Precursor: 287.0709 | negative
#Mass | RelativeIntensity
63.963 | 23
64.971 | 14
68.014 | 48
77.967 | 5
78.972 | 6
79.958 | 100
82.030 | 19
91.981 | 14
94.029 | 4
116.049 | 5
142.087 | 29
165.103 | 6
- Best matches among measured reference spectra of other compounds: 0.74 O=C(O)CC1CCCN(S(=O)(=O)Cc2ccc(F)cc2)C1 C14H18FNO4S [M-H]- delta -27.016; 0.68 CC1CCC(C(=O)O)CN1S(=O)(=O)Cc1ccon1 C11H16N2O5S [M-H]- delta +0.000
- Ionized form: [M-H]-
- exact_mass_neutral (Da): 288.0780
- What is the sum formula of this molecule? C11H16N2O5S
- Ion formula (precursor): C11H15N2O5S-
- Annotate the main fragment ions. 142.087 C7H12NO2-, 79.958 O3S-, 68.014 C3H2NO-
- Best-matching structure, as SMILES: O=C(O)CC1CCCCN1S(=O)(=O)Cc1ccon1
- Which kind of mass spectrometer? Bruker timsTOF Pro 2
- Energy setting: 60 eV
- Collision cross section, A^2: 158.8
